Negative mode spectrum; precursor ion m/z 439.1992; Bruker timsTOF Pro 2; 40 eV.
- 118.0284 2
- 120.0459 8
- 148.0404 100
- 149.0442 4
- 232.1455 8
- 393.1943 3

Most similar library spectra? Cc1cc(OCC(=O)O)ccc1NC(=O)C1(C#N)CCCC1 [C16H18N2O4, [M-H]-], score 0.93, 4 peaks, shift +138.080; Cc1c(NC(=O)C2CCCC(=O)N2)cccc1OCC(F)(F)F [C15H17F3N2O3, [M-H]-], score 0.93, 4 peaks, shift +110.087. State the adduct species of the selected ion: [M+HCOO]-. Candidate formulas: C22H26N4O3 (+1.3 ppm), C16H27N8O2P (+3.9 ppm), C16H30F4O6 (+8.0 ppm); 70 CHNOPSFCl formulas within 10 ppm. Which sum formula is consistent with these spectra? C22H26N4O3. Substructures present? amide; lactam; benzene ring; pyridine; piperidine. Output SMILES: n1ccc(CNC(=O)CCN2C(=O)COc3ccccc32)cc1N1CCCCC1. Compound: 3-(3-oxo-3,4-dihydro-2H-1,4-benzoxazin-4-yl)-N-{[2-(piperidin-1-yl)pyridin-4-yl]methyl}propanamide.
